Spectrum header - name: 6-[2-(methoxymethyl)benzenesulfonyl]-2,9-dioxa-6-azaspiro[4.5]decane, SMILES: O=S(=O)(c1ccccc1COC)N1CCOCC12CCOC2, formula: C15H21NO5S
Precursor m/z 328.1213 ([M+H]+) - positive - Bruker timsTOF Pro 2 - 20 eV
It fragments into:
# m/z,rel_int,Annotation
81.034,0.04,C5H5O+
83.050,0.15,C5H7O+
91.055,0.05,C7H7+
155.017,0.09,C7H7O2S+
185.027,1.00,C8H9O3S+
196.043,0.03,C9H10NO2S+
228.071,0.04,C10H14NO3S+
296.095,0.03,C14H18NO4S+
328.122,0.02,C15H22NO5S+
CCS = 160.9
